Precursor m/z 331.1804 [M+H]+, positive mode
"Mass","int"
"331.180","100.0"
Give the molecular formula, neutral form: C22H22N2O
Give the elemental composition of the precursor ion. C22H23N2O+
MS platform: Orbitrap ID-X
Collision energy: 20% (normalized)
